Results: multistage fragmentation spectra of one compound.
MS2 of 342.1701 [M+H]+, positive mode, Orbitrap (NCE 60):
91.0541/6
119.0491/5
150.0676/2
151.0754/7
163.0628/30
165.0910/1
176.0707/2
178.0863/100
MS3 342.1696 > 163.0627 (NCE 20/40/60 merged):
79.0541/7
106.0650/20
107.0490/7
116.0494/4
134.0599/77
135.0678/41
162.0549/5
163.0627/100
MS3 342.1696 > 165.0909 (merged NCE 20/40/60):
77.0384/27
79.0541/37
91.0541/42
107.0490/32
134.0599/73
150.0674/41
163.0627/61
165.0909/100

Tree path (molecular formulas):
C20H24NO4+ -(C11H15O2)-> C9H9NO2+
C20H24NO4+ -(C10H11NO2)-> C10H13O2+
1. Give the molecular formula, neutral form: C20H23NO4
2. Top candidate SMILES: COc1cc2c(cc1O)CCN1Cc3c(ccc(OC)c3OC)CC21
3. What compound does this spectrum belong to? (+)-Corypalmine
4. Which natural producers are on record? Annona leptopetala, Guatteria friesiana, Corydalis turtschaninovii, Corydalis nobilis and 10 more
